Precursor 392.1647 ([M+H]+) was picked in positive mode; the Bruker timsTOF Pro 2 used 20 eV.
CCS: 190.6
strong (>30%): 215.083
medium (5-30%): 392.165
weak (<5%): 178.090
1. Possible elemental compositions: C19H25N3O4S (+2.2 ppm), C15H24F2N5O3P (-2.7 ppm), C10H30N7O3PS2 (-3.8 ppm), C10H24F3N9S2 (+6.7 ppm), C18H28F2NO2PS (+7.1 ppm); 105 CHNOPSFCl formulas within 10 ppm
2. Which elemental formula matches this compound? C19H25N3O4S
3. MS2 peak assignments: 215.083 C12H11N2O2+
4. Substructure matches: sulfone, tertiary amine, benzene ring, piperidine, pyrazole
5. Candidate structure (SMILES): CCS(=O)(=O)C1CCN(Cc2c[nH]nc2-c2ccc3c(c2)OCCO3)CC1
6. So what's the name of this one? 1-{[3-(2,3-dihydro-1,4-benzodioxin-6-yl)-1H-pyrazol-4-yl]methyl}-4-(ethanesulfonyl)piperidine
